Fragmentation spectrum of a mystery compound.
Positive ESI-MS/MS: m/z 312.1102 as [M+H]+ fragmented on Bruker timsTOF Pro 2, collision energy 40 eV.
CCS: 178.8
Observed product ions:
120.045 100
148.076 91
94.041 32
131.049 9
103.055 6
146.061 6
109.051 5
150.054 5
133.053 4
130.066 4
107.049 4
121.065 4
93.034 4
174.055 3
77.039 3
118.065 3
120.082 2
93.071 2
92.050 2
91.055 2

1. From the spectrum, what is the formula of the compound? C15H13N5O3
2. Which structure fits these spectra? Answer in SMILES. c1c[nH]c(-c2noc(CN3C(=O)C(C)Oc4ccccc43)n2)n1
